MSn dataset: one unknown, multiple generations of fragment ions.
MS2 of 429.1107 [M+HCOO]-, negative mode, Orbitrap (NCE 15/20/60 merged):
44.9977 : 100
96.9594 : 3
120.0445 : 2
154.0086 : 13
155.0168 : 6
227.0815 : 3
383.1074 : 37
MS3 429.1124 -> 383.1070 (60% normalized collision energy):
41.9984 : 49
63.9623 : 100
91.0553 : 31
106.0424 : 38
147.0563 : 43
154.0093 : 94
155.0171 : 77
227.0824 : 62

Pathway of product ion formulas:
C21H21N2O6S- -(CH2O2)-> C20H19N2O4S-
formula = C20H20N2O4S
smiles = Cc1ccc(S(=O)(=O)N(C)c2ccc(C(=O)NCc3ccco3)cc2)cc1
